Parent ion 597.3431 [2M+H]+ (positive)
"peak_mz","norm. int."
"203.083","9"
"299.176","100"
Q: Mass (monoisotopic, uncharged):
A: 298.1681
Q: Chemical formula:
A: C18H22N2O2
Q: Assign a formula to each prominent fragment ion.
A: 299.176 C18H23N2O2+; 203.083 C11H11N2O2+
Q: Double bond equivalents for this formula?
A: 9
Q: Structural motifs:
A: amide; benzene ring; pyridine
Q: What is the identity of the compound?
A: 1-methyl-N-(1-methylcyclohexyl)-4-oxo-1,4-dihydroquinoline-2-carboxamide
Q: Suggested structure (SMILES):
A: Cn1c(C(=O)NC2(C)CCCCC2)cc(=O)c2ccccc21
Q: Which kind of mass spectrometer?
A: Bruker timsTOF Pro 2
Q: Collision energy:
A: 40 eV
Q: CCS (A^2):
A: 239.0
